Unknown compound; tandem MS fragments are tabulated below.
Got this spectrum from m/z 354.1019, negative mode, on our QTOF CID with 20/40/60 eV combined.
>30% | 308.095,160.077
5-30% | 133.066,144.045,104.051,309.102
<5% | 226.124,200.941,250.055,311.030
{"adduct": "[M+HCOO]-", "fragments": "308.095 C15H18NO4S-; 226.124 C15H16NO-; 160.077 C10H10NO-; 144.045 C9H6NO-; 133.066 C9H9O-", "neutral_losses": "CH2O2 (formic acid from the adduct) to 308.095", "formula": "C15H19NO4S", "smiles": "O=S1(=O)CCC(O)(CNCc2cc3ccccc3o2)CC1"}
